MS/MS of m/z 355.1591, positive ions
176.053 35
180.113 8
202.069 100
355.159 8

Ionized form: [M+H]+. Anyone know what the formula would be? C19H22N4OS. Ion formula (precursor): C19H23N4OS+. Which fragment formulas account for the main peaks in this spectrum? 202.069 C12H12NS+, 180.113 C9H14N3O+, 176.053 C10H10NS+. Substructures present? tertiary amine; benzene ring; thiazole. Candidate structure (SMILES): Cc1nc(-c2ccccc2)sc1C(C)N(C)Cc1nc(C2CC2)no1. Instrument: Bruker timsTOF Pro 2. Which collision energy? 20 eV. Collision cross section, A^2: 182.1.
